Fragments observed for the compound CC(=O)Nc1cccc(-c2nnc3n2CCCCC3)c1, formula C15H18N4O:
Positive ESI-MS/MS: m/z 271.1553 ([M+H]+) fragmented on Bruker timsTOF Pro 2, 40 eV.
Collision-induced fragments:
strong (>30%): 161.072 174.091 187.098 [C10H11N4+] 216.101 [C11H12N4O+] 229.109 [C12H13N4O+] 229.145 [C13H17N4+] 271.155 [C15H19N4O+]
medium (5-30%): 119.061 [C7H7N2+] 145.077 173.083 [C9H9N4+] 187.088 201.115 [C11H13N4+] 228.137 230.129
weak (<5%): 134.072 [C7H8N3+] 175.076 200.107 213.116 [C12H13N4+] 214.122 253.145 [C15H17N4+]
Ion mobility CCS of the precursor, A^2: 237.3
